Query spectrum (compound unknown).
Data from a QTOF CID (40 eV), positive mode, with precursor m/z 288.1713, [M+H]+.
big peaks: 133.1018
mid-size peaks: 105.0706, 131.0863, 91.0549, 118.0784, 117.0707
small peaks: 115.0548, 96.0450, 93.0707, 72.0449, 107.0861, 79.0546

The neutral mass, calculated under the [M+H]+ assumption, is 288.1713 - 1.0073 = 287.1640 Da.
There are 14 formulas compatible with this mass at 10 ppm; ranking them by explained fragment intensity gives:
C16H21N3O2 +2.3 ppm, 100%
C9H18FN9O +7.6 ppm, 97%
C7H23FN7O2P +1.9 ppm, 91%
C13H22FN3O3 -1.7 ppm, 85%
C14H26NO3P -3.5 ppm, 85%
The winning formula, C16H21N3O2, shows a +2.3 ppm deviation and RDBE 8.
Assigned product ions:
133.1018 C10H13+, loss of C6H9N3O2
131.0863 C10H11+, loss of C6H11N3O2
118.0784 C9H10+, loss of C7H12N3O2
105.0706 C8H9+, loss of C8H13N3O2
91.0549 C7H7+, loss of C9H15N3O2; benzyl/tropylium
Our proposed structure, Cc1cc(C)cc(C(C)NC(=O)NCc2cc(C)no2)c1, matches the formula C16H21N3O2.
